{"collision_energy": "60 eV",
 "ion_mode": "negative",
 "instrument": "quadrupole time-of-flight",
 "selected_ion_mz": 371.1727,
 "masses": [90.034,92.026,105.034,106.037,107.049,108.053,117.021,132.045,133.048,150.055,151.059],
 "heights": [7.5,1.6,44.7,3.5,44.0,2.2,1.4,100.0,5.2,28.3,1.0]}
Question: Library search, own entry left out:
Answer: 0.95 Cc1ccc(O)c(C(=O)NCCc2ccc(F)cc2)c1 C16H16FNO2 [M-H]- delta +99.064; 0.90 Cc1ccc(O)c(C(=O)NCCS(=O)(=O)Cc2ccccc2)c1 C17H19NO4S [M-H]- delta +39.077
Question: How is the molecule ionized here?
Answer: [M-H]-
Question: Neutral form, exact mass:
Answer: 372.1798
Question: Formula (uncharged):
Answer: C19H24N4O4
Question: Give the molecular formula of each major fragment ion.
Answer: 150.055 C8H8NO2-; 132.045 C8H6NO-; 107.049 C7H7O-; 105.034 C7H5O-; 90.034 C6H4N-
Question: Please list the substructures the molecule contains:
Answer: amide; phenol; benzene ring; piperidine
Question: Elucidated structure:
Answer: Cc1ccc(C(=O)NCCC(=O)N2CCC(c3nc(C)no3)CC2)c(O)c1
